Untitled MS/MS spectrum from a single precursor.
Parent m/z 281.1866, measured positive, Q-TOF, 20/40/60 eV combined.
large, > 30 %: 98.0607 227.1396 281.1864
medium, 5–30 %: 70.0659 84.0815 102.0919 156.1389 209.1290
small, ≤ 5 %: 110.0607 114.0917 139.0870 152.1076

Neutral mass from [M+H]+: 281.1866 - 1.0073 = 280.1793 Da.
Against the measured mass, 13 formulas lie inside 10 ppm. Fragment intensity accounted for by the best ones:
C15H24N2O3 +2.3 ppm, 100%
C9H25N6O2P +5.9 ppm, 97%
C8H21FN8O2 +7.8 ppm, 95%
We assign C15H24N2O3, which fits the MS/MS peaks best (+2.3 ppm; RDBE = 5).
Top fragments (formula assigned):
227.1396 C11H19N2O3+, loss of C4H6
156.1389 C9H18NO+, loss of C6H7NO2
102.0919 C5H12NO+, loss of C10H13NO2
98.0607 C5H8NO+, loss of C10H17NO2
84.0815 C5H10N+, loss of C10H15NO3; tetrahydropyridinium (piperidine type)
The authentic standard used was (6R)-6-[4-(cyclopropylmethoxy)piperidine-1-carbonyl]piperidin-2-one, C15H24N2O3, SMILES C(OC1CCN(C(=O)C2CCCC(=O)N2)CC1)C1CC1.
